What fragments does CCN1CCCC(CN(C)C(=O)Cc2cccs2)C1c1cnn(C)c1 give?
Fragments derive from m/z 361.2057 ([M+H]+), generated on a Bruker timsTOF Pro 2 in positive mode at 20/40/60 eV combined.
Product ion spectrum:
abundant (> 30 %): 95.0608 [C5H7N2+] 135.0922 [C8H11N2+] 206.1657 [C12H20N3+] 361.2065 [C19H29N4OS+]
less abundant (5–30 %): 94.0654 [C6H8N+] 97.0108 [C5H5S+] 108.0812 [C7H10N+] 124.1125 [C8H14N+] 149.1076 [C9H13N2+] 161.1076 [C10H13N2+] 192.1499 [C11H18N3+] 288.1534 [C16H22N3S+] 343.1962 [C19H27N4S+]
low abundance (≤ 5 %): 72.0808 [C4H10N+] 107.0733 [C7H9N+] 120.0683 [C7H8N2+]
